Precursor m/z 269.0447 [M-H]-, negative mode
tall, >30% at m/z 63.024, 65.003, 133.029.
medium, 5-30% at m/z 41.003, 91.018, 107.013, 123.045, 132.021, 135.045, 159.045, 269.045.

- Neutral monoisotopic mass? 270.0528
- Possible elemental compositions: C8H7FN6O4 (+2.6 ppm), C15H10O5 (-3.1 ppm), C9H15ClO7 (+5.0 ppm); 19 CHNOPSFCl formulas within 5 ppm
- Proposed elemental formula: C15H10O5
- Best-matching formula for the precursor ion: C15H9O5-
- What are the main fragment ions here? 135.045 C8H7O2-; 133.029 C8H5O2-; 132.021 C8H4O2-; 91.018 C6H3O-; 63.024 C5H3-
- Ontology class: Isoflav-2-enes
- From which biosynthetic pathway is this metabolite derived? Shikimates and Phenylpropanoids; Isoflavonoids
- Identify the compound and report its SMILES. O=c1c(-c2ccc(O)cc2)coc2cc(O)cc(O)c12
- What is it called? genistein
- Taxa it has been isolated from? Glycine max, Trifolium pratense and others
- MS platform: Orbitrap ID-X
- Energy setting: NCE 60%
